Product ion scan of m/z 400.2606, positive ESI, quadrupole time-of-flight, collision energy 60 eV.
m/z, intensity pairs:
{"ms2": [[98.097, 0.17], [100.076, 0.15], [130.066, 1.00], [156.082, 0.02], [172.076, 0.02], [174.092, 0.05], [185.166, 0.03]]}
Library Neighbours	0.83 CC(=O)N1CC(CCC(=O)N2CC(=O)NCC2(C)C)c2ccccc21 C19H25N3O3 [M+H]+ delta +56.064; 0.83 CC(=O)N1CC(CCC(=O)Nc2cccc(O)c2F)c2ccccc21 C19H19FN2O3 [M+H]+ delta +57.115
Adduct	[M+H]+
Neutral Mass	399.2522
Candidate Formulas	C23H33N3O3 (+2.8 ppm), C14H38N7O2PS (-3.0 ppm), C19H37F3NO2P (+4.8 ppm); 44 CHNOPSFCl formulas within 10 ppm
Formula	C23H33N3O3
Fragments	174.092 C11H12NO+; 130.066 C9H8N+; 100.076 C5H10NO+; 98.097 C6H12N+
Groups	amide; tertiary amine; benzene ring; piperidine; morpholine
Smiles	C1(CN2CCOCC2)CCCN(C(=O)CCC2CN(C(C)=O)c3ccccc32)C1
Name	3-(1-acetyl-2,3-dihydro-1H-indol-3-yl)-1-{3-[(morpholin-4-yl)methyl]piperidin-1-yl}propan-1-one
